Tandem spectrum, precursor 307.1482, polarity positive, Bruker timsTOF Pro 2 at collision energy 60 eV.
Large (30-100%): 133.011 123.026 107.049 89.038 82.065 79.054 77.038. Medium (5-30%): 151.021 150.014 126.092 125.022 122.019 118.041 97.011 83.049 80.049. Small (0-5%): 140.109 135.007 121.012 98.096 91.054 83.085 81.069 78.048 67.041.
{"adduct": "[M+H]+", "neutral_mass": "306.1402", "precursor_ion": "C16H23N2O2S+", "fragments": "133.011 C8H5S+, 123.026 C7H7S+, 79.054 C6H7+", "formula": "C16H22N2O2S", "rdbe": "7", "groups": "amide, piperidine, thiophene", "smiles": "CNC(=O)CC1CCN(C(=O)C2CC2c2ccsc2)CC1", "name": "rac-N-methyl-2-{1-[(1R,2R)-2-(thiophen-3-yl)cyclopropanecarbonyl]piperidin-4-yl}acetamide"}
